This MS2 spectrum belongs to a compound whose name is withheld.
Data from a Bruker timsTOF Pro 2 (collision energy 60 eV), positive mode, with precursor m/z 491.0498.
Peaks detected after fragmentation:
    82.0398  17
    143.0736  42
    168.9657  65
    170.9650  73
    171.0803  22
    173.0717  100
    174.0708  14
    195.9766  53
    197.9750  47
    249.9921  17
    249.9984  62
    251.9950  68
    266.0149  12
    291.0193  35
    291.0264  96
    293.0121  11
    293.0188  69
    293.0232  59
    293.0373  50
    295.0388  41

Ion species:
[M+H]+
Write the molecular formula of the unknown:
C19H19BrN6O3S
What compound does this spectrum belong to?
3-[(3-bromophenyl)methyl]-N-(4-sulfamoylphenyl)-5H,6H,7H,8H-[1,2,4]triazolo[4,3-a]pyrazine-7-carboxamide
Predicted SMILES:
NS(=O)(=O)c1ccc(NC(=O)N2CCn3c(Cc4cccc(Br)c4)nnc3C2)cc1
